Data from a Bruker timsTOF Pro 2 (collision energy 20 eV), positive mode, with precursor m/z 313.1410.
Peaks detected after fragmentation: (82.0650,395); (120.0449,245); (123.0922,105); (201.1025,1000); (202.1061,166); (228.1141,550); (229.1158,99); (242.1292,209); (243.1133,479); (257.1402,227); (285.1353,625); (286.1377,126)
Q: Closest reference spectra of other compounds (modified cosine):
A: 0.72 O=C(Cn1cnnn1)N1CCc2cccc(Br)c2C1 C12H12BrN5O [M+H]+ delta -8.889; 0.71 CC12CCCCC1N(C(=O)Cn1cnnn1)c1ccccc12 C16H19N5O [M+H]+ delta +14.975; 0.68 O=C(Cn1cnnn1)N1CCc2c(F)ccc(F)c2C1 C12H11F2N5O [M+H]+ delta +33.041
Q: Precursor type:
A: [M+H]+
Q: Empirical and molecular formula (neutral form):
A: C15H16N6O2
Q: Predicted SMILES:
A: O=C(Cn1cnnn1)N1CCC(c2nc3ccccc3o2)CC1
